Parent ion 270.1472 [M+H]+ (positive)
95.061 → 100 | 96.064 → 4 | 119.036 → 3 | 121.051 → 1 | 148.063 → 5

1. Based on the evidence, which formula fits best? C13H15N7
2. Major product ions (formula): 148.063 C6H6N5+; 119.036 C5H3N4+; 95.061 C5H7N2+
3. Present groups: imidazole; pyrazole; pyrimidine
4. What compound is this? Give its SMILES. N(Cc1cnn(C)c1)c1ncnc2c1ncn2C1CC1
5. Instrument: Bruker timsTOF Pro 2
6. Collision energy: 60 eV
